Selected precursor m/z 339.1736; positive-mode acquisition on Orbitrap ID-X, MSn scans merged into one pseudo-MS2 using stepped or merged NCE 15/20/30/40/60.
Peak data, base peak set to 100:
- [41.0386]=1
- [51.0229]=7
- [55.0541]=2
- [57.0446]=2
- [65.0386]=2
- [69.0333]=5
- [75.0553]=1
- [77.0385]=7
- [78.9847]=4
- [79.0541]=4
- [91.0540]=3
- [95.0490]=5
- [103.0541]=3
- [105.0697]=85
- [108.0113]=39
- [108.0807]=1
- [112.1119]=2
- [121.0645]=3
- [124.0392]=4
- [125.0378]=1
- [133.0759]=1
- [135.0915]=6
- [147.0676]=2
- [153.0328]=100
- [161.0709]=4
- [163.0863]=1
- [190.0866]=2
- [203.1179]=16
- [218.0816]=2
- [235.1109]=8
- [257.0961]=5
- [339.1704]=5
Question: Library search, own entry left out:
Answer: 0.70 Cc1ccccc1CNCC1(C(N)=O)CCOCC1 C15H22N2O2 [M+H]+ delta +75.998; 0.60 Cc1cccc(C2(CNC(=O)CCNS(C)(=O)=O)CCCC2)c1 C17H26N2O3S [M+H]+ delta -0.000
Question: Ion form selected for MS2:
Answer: [M+H]+
Question: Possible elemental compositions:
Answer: C17H26N2O3S (-0.3 ppm), C20H22F4 (+1.7 ppm), C12H27ClN6OS (+2.3 ppm), C19H27ClO3 (+4.3 ppm), C18H27O4P (+4.8 ppm); 22 CHNOPSFCl formulas within 5 ppm
Question: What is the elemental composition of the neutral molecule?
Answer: C17H26N2O3S
Question: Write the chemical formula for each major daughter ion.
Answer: 235.1109 C9H19N2O3S+, 203.1179 C12H15N2O+, 153.0328 C3H9N2O3S+, 108.0113 C2H6NO2S+, 105.0697 C8H9+
Question: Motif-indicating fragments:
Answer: 91.0540 = benzyl/tropylium, 77.0385 = phenyl
Question: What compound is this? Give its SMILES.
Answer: CC(NC(=O)CN(C1CCCCC1)S(C)(=O)=O)c1ccccc1
